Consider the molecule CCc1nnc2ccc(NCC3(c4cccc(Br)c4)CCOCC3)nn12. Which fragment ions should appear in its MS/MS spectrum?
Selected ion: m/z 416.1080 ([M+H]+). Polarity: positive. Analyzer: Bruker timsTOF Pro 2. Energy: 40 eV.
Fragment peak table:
mz,intensity
95.048,4
148.075,6
149.083,100
164.094,9
176.094,3
177.102,53
416.109,58
Collision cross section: 188.7
